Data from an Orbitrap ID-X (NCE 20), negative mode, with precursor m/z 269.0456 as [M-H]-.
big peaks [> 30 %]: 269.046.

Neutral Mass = 270.0528
Formula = C15H10O5
